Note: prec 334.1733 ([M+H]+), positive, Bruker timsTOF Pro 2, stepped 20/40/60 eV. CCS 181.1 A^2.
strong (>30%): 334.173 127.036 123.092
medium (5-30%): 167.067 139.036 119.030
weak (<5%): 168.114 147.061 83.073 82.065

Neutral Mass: 333.1653
Formula: C18H21F2N3O
Groups: amide, benzene ring, pyrazole, aryl fluoride
Smiles: Cc1n[nH]c(C)c1C(C)C(=O)NCC1(c2c(F)cccc2F)CC1
Name: N-{[1-(2,6-difluorophenyl)cyclopropyl]methyl}-2-(3,5-dimethyl-1H-pyrazol-4-yl)propanamide
